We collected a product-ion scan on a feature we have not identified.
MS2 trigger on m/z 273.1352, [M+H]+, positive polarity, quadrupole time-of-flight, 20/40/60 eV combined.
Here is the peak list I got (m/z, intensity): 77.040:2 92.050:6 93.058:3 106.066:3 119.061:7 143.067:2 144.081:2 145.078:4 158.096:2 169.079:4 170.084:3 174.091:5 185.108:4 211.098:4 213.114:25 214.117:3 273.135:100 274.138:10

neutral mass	272.1273
precursor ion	C14H17N4O2+
fragments	213.114 C12H13N4+, 211.098 C12H11N4+, 93.058 C6H7N+, 92.050 C6H6N+
formula	C14H16N4O2
rdbe	9
groups	ester; methoxy; pyridine
smiles	COC(=O)C1CCn2c(nnc2-c2cccc(C)n2)C1
